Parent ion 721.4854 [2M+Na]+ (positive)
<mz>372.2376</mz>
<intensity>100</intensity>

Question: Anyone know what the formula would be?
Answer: C18H31N5O2
Question: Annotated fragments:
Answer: 372.2376 C18H31N5NaO2+
Question: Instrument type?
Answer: Bruker timsTOF Pro 2
Question: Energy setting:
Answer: 20 eV
Question: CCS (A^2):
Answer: 274.3
